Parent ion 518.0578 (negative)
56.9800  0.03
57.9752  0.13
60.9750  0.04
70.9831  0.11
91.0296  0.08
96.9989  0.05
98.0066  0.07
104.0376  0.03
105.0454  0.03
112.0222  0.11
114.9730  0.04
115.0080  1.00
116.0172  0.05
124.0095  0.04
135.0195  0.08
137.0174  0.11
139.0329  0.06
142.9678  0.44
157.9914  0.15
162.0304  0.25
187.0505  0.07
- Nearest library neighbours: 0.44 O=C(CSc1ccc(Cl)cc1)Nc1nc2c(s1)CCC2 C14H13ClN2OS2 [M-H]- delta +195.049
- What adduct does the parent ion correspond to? [M-H]-
- Proposed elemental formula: C16H21N7O7S3
- Assigned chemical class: Organoheterocyclic compounds > Lactams > Beta lactams
- Best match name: Cefminox
- Inferred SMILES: COC1(NC(=O)CSCC(N)C(=O)O)C(=O)N2C(C(=O)O)=C(CSc3nnnn3C)CSC21
- Instrument: Orbitrap ID-X
- Which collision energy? 60% (normalized)
